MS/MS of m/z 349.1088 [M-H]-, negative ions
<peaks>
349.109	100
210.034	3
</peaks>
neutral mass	350.1161
formula	C14H18N6O3S
smiles	COCCn1cc(NS(=O)(=O)c2cnc3c(c2)c(C)nn3C)cn1
instrument	Orbitrap ID-X
collision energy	NCE 20%
